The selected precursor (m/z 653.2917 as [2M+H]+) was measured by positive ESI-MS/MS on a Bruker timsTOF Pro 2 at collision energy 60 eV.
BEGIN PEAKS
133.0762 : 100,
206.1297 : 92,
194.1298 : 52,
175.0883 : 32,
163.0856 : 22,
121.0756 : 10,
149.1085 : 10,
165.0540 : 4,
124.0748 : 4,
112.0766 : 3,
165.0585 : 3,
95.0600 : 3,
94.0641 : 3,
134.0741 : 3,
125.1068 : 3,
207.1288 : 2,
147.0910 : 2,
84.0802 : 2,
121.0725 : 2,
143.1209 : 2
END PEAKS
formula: C14H22N4O3S
smiles: C1(S(=O)(=O)NCC2CCC(=O)N(C)C2c2cnn(C)c2)CC1
